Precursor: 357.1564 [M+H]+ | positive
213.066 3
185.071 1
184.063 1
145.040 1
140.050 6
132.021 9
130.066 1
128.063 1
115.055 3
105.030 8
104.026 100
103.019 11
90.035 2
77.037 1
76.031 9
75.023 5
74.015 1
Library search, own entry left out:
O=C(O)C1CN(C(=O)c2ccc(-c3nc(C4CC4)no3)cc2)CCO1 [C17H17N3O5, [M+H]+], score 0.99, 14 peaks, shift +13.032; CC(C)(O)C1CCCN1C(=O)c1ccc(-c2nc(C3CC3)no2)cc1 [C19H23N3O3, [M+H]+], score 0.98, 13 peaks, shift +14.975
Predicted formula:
C18H20N4O4
Structure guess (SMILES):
N(C)C(=O)C1CN(C(=O)c2ccc(-c3nc(C4CC4)no3)cc2)CCO1
Instrument:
Bruker timsTOF Pro 2
Energy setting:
60 eV
CCS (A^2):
191.3
